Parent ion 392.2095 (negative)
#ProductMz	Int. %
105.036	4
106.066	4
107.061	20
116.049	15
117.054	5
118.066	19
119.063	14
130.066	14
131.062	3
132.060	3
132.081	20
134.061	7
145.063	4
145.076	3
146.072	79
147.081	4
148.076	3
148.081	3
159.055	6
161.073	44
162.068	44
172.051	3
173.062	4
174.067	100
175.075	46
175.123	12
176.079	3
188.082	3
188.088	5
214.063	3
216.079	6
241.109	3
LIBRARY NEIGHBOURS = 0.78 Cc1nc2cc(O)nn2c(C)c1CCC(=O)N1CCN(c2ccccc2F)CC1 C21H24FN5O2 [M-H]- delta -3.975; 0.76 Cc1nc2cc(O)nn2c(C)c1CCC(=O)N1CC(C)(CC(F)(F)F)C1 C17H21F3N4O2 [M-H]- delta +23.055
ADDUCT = [M-H]-
NEUTRAL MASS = 393.2165
CANDIDATE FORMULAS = C13H29FN9O2P (+0.5 ppm), C22H27N5O2 (+0.8 ppm), C14H31N7O4S (+2.4 ppm), C16H32ClN5O4 (+6.3 ppm), C18H33ClFN3O3 (-6.8 ppm); 45 CHNOPSFCl formulas within 10 ppm
FORMULA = C22H27N5O2
PRECURSOR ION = C22H26N5O2-
FRAGMENTS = 174.067 C9H8N3O-; 162.068 C8H8N3O-; 161.073 C9H9N2O-; 146.072 C8H8N3-; 132.081 C9H10N-
RDBE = 12
GROUPS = amide; aniline nitrogen; benzene ring; piperazine; pyrazole; pyrimidine
SMILES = c1(C)ccccc1N1CCN(C(=O)CCc2c(C)nc3cc(O)nn3c2C)CC1
INSTRUMENT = Bruker timsTOF Pro 2
COLLISION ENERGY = 60 eV
CCS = 191.4
